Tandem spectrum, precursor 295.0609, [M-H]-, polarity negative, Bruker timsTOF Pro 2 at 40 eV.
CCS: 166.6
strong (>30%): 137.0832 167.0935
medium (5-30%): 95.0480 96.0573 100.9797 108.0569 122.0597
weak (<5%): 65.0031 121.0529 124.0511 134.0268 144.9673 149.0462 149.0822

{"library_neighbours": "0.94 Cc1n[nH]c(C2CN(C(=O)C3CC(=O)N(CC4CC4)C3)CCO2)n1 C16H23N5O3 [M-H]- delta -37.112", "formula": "C12H13ClN4O3", "fragments": "167.0935 C7H11N4O-; 137.0832 C6H9N4-; 96.0573 C4H6N3-", "groups": "amide, morpholine, furan, aryl chloride", "smiles": "Cc1n[nH]c(C2CN(C(=O)c3ccc(Cl)o3)CCO2)n1"}
